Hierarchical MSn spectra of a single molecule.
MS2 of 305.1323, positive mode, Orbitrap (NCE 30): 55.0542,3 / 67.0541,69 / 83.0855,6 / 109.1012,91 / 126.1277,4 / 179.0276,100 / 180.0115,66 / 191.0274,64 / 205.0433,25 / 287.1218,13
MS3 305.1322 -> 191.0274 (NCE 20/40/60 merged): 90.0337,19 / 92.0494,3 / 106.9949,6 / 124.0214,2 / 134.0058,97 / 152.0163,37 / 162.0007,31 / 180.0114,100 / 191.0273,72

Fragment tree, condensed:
C16H21N2O2S+ -(C7H14O)-> C9H7N2OS+
Adduct: [M+H]+
Formula: C16H20N2O2S
Smiles: O=C(NCC(O)C1CCCCC1)c1nc2ccccc2s1
